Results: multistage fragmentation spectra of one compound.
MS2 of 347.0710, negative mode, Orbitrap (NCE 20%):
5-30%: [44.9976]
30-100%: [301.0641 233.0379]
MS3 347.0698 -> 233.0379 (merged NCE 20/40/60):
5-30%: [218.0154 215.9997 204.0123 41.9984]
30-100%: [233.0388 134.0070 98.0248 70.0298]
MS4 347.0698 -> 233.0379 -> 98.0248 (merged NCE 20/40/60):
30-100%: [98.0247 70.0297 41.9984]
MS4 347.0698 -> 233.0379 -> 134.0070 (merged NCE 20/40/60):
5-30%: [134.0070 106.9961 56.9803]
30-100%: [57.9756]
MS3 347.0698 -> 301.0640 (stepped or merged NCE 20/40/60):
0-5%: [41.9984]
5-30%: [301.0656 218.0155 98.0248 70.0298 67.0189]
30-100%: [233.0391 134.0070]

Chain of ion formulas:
C16H15N2O5S- -(C5H6O3)-> C11H9N2O2S- -(C7H5NS)-> C4H4NO2-
C16H15N2O5S- -(C5H6O3)-> C11H9N2O2S- -(C4H5NO2)-> C7H4NS-
C16H15N2O5S- -(CH2O2)-> C15H13N2O3S-
Adduct	[M+HCOO]-
Formula	C15H14N2O3S
Smiles	CC(O)(CNC(=O)c1ccc2ncsc2c1)c1ccco1
